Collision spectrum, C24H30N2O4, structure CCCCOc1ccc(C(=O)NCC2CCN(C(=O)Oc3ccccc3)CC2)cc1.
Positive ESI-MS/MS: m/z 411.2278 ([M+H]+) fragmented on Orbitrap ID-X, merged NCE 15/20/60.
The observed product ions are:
strong (>30%): 121.0281 [C7H5O2+] 177.0909 [C11H13O2+]
medium (5-30%): 317.1860 [C18H25N2O3+]
weak (<5%): 411.2274 [C24H31N2O4+]
